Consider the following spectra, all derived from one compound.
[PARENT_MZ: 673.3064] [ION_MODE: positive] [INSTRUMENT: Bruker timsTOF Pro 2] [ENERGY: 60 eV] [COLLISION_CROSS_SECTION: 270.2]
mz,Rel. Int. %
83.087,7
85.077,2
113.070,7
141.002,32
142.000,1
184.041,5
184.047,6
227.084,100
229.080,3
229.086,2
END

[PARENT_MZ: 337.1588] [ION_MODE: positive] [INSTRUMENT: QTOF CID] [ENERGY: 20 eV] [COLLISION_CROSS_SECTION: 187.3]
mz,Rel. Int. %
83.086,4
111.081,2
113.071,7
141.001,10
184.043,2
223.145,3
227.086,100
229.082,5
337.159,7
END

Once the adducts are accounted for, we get 336.1496 from 673.3064 as [2M+H]+; 336.1515 from 337.1588 as [M+H]+.
1. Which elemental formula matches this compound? C17H24N2O3S
2. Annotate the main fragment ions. from the [2M+H]+ precursor, 227.084 C10H15N2O2S+; 113.070 C5H9N2O+; 83.087 C6H11+
3. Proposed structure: CSc1ccc(C(=O)N2CCN(C(=O)CC3CCCC3)CC2)o1
4. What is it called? 2-cyclopentyl-1-{4-[5-(methylsulfanyl)furan-2-carbonyl]piperazin-1-yl}ethan-1-one
